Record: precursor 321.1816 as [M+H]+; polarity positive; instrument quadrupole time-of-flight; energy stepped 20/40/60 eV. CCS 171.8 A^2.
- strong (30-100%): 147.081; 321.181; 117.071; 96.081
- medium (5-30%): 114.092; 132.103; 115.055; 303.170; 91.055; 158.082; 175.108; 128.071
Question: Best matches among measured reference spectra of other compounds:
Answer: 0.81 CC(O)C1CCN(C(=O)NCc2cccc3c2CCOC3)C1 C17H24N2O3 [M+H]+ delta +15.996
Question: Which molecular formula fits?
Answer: C17H24N2O4
Question: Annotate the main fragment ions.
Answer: 303.170 C17H23N2O3+; 147.081 C10H11O+; 132.103 C6H14NO2+; 117.071 C9H9+; 115.055 C9H7+; 114.092 C6H12NO+; 96.081 C6H10N+; 91.055 C7H7+
Question: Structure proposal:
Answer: O=C(NCc1cccc2c1CCOC2)N1CCC(O)C(CO)C1
